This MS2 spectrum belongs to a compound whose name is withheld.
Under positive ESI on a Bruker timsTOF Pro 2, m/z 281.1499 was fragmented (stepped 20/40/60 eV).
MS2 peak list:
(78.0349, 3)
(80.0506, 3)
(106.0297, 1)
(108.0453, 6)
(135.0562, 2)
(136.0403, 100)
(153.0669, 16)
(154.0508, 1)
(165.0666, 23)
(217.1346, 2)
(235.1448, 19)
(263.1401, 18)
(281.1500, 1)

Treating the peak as [M+H]+ leaves a neutral of 281.1499 - 1.0073 = 280.1426 Da.
At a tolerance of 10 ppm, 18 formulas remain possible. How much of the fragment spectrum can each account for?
C14H20N2O4 +1.1 ppm, 100%
C9H21ClN6O2 +4.2 ppm, 32%
C12H17FN6O -7.7 ppm, 90%
C13H23F2O2P +8.0 ppm, 32%
Going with C14H20N2O4 here - most fragments fit it, +1.1 ppm off, RDBE 6.
MS2 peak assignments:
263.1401 C14H19N2O3+, loss of water (H2O)
235.1448 C13H19N2O2+, loss of formic acid (or H2O + CO) (CH2O2)
165.0666 C8H9N2O2+, loss of C6H12O2
153.0669 C7H9N2O2+, loss of C7H12O2
136.0403 C7H6NO2+, loss of C7H15NO2
Spectrum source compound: CCC(CC)(CNC(=O)c1cccn(C)c1=O)C(=O)O, C14H20N2O4.
